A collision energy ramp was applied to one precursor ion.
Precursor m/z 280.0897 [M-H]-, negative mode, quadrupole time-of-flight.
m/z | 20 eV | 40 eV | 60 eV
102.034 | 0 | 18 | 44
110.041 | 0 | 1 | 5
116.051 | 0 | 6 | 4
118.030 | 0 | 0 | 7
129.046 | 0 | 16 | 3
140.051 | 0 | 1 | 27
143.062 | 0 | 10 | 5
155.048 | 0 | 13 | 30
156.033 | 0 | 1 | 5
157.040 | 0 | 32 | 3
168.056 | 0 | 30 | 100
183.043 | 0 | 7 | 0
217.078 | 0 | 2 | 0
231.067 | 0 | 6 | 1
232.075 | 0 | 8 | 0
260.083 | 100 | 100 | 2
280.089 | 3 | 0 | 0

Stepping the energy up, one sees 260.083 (C16H10N3O-) lose its lead to 168.056 (C10H6N3-).
fragments: 260.083 C16H10N3O-, 168.056 C10H6N3-, 102.034 C7H4N-
formula: C16H12FN3O
smiles: O=C(Nc1ccccc1F)c1cc(-c2ccccc2)[nH]n1
